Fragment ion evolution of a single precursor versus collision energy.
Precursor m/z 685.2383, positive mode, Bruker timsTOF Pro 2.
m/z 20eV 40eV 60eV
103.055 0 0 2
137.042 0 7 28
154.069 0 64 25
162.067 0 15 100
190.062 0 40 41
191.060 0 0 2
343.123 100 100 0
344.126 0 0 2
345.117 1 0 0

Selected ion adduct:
[2M+H]+
Assigned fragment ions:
190.062 C9H8N3O2+, 162.067 C8H8N3O+, 154.069 C8H12NS+, 137.042 C8H9S+
Chemical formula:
C17H18N4O2S
Which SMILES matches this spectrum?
Cc1[nH]c2ccnn2c(=O)c1CC(=O)N1CCCC1c1ccsc1
